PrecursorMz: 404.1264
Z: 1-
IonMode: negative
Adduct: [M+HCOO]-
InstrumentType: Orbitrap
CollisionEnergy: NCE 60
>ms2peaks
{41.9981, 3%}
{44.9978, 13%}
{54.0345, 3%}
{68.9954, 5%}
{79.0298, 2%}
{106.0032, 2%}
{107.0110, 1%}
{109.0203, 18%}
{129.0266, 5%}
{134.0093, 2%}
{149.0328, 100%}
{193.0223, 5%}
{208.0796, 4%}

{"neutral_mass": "359.1279", "candidate_formulas": "C16H20F3N3OS (+0.8 ppm), C11H18FN9O2S (-1.7 ppm), C12H24Cl2FN5O2 (-2.5 ppm), C12H22N7O2PS (-3.2 ppm), C21H17F4N (-4.2 ppm); 43 CHNOPSFCl formulas within 5 ppm", "formula": "C16H20F3N3OS", "diagnostic_ions": "41.9981 = cyanate", "rdbe": "7", "class": "Azoles / Pyrazoles", "smiles": "CC(C)CC(C)c1sccc1NC(=O)c1cn(C)nc1C(F)(F)F", "name": "Penthiopyrad"}
